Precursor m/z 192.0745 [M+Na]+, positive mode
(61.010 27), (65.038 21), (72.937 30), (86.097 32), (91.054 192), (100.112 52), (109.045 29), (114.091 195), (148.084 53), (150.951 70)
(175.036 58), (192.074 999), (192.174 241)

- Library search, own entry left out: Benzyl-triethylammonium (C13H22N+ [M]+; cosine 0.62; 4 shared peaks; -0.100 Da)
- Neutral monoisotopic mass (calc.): 169.0851
- Possible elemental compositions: C7H11N3O2 (+0.9 ppm)
- Identify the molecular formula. C7H11N3O2
- Key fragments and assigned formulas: 148.084 C6H11N3Na+
- What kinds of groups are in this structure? carboxylic acid
- Give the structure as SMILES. Cc1c(C(=O)O)nnn1C(C)C
- Which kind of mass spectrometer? Orbitrap ID-X
- Which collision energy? NCE 15/20/60 merged
